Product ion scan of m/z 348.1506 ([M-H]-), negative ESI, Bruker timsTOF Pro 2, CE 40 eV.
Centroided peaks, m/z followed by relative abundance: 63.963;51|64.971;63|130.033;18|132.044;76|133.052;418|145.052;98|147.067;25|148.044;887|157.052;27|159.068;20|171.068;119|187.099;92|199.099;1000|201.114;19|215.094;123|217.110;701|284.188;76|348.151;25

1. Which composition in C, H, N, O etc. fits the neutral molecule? C16H23N5O2S
2. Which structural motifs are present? aniline nitrogen; sulfonamide; pyridine; piperidine; imidazole
3. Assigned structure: O=S(=O)(NC1CCCC1)C1CCCN(c2nccc3nc[nH]c23)C1
